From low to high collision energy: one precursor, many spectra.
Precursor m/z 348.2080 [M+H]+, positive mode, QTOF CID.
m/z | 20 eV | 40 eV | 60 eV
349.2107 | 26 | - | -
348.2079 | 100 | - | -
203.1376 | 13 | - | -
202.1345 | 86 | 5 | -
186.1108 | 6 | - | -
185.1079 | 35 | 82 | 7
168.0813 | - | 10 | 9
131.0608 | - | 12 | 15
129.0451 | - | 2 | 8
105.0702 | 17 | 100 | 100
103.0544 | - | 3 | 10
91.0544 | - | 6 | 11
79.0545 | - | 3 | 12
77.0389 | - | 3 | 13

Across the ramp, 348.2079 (C22H26N3O+) is the base peak at the low end and 105.0702 (C8H9+) at the high end.
Formula	C22H25N3O
Smiles	CC(CC(=O)NC1CCN(c2ccccc2C#N)CC1)c1ccccc1
